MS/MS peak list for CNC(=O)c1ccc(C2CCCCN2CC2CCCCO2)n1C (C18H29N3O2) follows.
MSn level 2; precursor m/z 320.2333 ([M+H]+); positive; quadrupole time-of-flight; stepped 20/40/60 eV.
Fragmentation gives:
strong (over 30%): m/z 320.2339	205.1341	148.1127
medium (5 to 30%): m/z 289.1917	176.1078	174.0917	146.0976	132.0810	120.0813	107.0738	94.0658	81.0700
weak (up to 5%): m/z 191.1176	182.1546	82.0653	79.0548
